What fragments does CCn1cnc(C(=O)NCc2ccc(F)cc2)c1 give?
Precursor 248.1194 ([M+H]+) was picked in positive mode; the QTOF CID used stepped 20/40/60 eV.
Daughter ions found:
248.120 29
205.114 28
123.056 186
109.045 999
95.025 99
83.030 133
